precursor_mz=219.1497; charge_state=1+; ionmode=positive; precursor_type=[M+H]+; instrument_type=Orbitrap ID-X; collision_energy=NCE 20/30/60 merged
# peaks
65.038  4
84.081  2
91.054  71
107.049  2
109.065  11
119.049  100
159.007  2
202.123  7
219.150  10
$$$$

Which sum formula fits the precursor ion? C13H19N2O+
What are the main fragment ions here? 202.123 C13H16NO+; 119.049 C8H7O+; 91.054 C7H7+; 65.038 C5H5+
Give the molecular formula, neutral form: C13H18N2O
Rings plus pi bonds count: 6
What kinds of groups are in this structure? amide, primary amine, benzene ring, piperidine
Output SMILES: O=C(c1ccccc1C)N1CCC(N)CC1
Exam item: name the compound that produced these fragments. 1-(2-METHYLBENZOYL)PIPERIDIN-4-AMINE
